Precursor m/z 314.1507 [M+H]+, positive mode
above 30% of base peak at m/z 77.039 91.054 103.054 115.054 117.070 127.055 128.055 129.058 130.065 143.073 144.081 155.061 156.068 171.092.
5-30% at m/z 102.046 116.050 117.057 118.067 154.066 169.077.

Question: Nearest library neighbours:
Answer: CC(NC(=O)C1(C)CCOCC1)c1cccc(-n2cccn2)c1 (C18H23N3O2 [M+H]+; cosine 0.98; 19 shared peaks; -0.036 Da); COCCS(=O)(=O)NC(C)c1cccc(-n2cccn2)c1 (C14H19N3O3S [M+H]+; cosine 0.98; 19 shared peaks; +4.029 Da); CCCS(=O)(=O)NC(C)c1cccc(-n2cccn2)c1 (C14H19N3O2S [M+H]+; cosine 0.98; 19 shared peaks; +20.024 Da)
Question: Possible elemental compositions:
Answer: C10H19N9OS (+0.3 ppm), C17H19N3O3 (+2.5 ppm), C16H24ClNO3 (-3.3 ppm), C12H25FNO5P (-6.4 ppm); 34 CHNOPSFCl formulas within 10 ppm
Question: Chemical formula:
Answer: C17H19N3O3
Question: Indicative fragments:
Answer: 91.054 = benzyl/tropylium, 77.039 = phenyl
Question: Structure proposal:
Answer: COC(=O)C1CC1C(=O)NC(C)c1cccc(-n2cccn2)c1
Question: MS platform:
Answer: Bruker timsTOF Pro 2
Question: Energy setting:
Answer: 60 eV
Question: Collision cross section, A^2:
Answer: 168.2
